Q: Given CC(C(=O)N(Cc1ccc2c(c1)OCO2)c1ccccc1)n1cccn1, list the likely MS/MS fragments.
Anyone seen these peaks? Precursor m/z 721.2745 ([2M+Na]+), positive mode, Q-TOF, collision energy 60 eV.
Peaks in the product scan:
118.0649 (9, C8H8N+), 146.0608 (24, C9H8NO+), 174.0557 (16, C10H8NO2+), 180.1180 (16), 191.0841 (3), 372.1320 (100, C20H19N3NaO3+)
